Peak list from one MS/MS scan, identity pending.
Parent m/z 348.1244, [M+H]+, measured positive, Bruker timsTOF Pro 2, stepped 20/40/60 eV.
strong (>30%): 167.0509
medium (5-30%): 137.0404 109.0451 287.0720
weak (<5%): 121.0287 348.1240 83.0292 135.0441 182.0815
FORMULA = C18H18FNO5
SMILES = COC(=O)c1cc(F)ccc1COc1ccc(C(=O)NCCO)cc1
NAME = methyl 5-fluoro-2-({4-[(2-hydroxyethyl)carbamoyl]phenoxy}methyl)benzoate
